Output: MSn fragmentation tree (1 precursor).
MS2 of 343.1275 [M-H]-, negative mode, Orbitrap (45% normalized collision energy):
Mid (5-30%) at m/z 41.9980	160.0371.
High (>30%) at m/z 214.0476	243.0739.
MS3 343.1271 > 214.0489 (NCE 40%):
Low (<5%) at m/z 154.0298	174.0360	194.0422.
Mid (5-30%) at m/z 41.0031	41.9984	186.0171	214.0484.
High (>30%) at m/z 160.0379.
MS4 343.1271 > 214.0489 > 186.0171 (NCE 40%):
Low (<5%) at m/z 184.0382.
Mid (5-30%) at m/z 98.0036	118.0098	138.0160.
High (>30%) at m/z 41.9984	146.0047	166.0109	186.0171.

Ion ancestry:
C16H18F3N2O3- -(C6H11NO2)-> C10H7F3NO- -(C2H4)-> C8H3F3NO-
- Molecular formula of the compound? C16H19F3N2O3
- Canonical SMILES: CC(C)(C)OC(=O)N1CC(C(=O)Nc2cccc(C(F)(F)F)c2)C1
